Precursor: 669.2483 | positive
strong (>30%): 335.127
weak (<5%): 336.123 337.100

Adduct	[2M+H]+
Formula	C16H19ClN4O2
Rdbe	9
Instrument	Bruker timsTOF Pro 2
Collision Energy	20 eV
Ccs	236.7
